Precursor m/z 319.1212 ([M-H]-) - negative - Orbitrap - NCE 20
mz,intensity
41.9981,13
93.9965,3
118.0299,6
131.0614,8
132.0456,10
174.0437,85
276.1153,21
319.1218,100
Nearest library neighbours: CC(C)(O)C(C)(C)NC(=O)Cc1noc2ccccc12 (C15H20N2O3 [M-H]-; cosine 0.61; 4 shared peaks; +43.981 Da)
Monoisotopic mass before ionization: 320.1273
Predicted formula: C18H16N4O2
Are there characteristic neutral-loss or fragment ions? 41.9981 = cyanate
Unsaturation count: 13
Functional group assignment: amide, benzene ring, imidazole
Propose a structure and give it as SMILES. Cn1c(CNC(=O)Cc2noc3ccccc23)nc2ccccc21
